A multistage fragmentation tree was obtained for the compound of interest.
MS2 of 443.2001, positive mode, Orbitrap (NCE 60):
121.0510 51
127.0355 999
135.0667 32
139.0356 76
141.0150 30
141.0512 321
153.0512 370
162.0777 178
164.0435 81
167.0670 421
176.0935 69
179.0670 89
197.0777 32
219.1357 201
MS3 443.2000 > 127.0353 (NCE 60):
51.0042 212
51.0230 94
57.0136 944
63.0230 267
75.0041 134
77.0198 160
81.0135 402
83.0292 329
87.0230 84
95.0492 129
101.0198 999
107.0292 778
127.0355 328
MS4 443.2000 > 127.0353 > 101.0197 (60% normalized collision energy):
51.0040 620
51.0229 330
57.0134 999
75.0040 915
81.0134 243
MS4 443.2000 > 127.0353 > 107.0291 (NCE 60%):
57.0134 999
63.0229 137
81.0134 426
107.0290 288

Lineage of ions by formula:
C22H25F2N6O2+ -(C15H20N6O2)-> C7H5F2+ -(C2H2)-> C5H3F2+
C22H25F2N6O2+ -(C15H20N6O2)-> C7H5F2+ -(FH)-> C7H4F+
Q: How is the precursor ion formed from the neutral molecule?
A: [M+H]+
Q: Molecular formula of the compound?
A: C22H24F2N6O2
Q: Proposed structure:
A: CC1CN(C(=O)C2(c3ccc(F)cc3F)CCOCC2)CCN1c1nccn2cnnc12
